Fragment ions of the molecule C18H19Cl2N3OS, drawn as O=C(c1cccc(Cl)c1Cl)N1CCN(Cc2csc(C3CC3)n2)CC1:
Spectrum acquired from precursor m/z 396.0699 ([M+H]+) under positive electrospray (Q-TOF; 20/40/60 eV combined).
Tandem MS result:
# Intense (> 30 %)
396.071 [C18H20Cl2N3OS+], 138.038 [C7H8NS+]
# Moderate (5–30 %)
172.957, 70.996
# Faint (≤ 5 %)
68.051 [C4H6N+]
Collision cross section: 193.4
